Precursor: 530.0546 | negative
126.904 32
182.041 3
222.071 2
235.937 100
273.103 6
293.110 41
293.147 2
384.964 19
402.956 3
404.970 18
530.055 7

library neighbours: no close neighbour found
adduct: [M-H]-
formula: C21H21F3IN3O2
precursor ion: C21H20F3IN3O2-
class: Benzene and substituted derivatives / Benzoic acids and derivatives
groups: amide; alcohol; secondary amine; aniline nitrogen; benzene ring; piperidine; aryl fluoride
smiles: c1cc(C(=O)N2CC(O)(C3CCCCN3)C2)c(Nc2ccc(I)cc2F)c(F)c1F
name: Cobimetinib
instrument: Orbitrap ID-X
collision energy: NCE 20
